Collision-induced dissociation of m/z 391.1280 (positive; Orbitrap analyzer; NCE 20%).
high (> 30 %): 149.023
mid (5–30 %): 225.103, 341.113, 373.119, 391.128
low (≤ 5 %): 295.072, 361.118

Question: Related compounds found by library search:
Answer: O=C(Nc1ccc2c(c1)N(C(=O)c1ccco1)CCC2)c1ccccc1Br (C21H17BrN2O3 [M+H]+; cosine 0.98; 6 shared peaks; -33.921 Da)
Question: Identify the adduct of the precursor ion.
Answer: [M+H]+
Question: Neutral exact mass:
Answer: 390.1216
Question: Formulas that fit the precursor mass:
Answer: C22H18N2O5 (-2.2 ppm), C11H20ClN10O2P (+2.7 ppm), C22H24ClFOS (-3.4 ppm); 77 CHNOPSFCl formulas within 5 ppm
Question: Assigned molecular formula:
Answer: C22H18N2O5
Question: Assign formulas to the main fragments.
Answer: 373.119 C22H17N2O4+, 225.103 C14H13N2O+, 149.023 C8H5O3+
Question: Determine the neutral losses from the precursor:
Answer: H2O (water) to 373.119
Question: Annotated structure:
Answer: O=C(Nc1ccc2c(c1)N(C(=O)c1ccco1)CCC2)c1ccc2c(c1)OCO2
